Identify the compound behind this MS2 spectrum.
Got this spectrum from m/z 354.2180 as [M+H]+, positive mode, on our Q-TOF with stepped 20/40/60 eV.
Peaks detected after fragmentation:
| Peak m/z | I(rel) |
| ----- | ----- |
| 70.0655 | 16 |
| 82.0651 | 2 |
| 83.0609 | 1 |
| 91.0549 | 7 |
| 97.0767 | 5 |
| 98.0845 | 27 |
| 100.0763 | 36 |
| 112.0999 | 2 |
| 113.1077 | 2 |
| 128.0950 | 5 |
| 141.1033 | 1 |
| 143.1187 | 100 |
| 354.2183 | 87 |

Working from [M+H]+: M = 354.2180 - 1.0073 = 353.2107 Da.
Even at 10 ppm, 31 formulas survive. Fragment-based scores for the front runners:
C21H27N3O2 +1.1 ppm, 100%
C18H28FN3O3 -2.1 ppm, 100%
C14H24FN9O +5.5 ppm, 100%
C10H27N9O5 -7.9 ppm, 97%
C18H31N3O2S -8.4 ppm, 100%
Equal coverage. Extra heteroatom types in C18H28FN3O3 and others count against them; C21H27N3O2 stands (+1.1 ppm, RDBE 10).
Taking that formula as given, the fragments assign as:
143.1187 C7H15N2O+, loss of C14H13NO
100.0763 C5H10NO+, loss of C16H18N2O
98.0845 C5H10N2+, loss of C16H18NO2
91.0549 C7H7+, loss of C14H21N3O2; benzyl/tropylium
70.0655 C4H8N+, loss of C17H20N2O2
Each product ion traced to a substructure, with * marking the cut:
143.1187 *CN1CCN(CCO)CC1
91.0549 *Cc1ccccc1
Formula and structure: C21H27N3O2; O=C(CN1CCN(CCO)CC1)N(Cc1ccccc1)c1ccccc1
